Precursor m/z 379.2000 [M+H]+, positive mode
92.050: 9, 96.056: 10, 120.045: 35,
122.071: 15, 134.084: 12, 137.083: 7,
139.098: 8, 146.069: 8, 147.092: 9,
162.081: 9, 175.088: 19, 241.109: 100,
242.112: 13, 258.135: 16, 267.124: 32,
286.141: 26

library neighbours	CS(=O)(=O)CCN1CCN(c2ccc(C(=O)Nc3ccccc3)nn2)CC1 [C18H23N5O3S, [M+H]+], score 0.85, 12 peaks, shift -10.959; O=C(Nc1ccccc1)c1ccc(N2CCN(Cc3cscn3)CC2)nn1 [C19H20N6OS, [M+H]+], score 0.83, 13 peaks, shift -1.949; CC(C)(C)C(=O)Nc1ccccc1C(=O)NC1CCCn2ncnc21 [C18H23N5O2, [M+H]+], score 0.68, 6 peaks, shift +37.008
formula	C19H22N8O
precursor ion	C19H23N8O+
fragments	267.124 C15H15N4O+, 241.109 C13H13N4O+, 120.045 C7H6NO+
smiles	Cc1nc(CN2CCN(c3ccc(C(=O)Nc4ccccc4)nn3)CC2)n[nH]1
instrument	Bruker timsTOF Pro 2
collision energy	40 eV
ccs	204.3
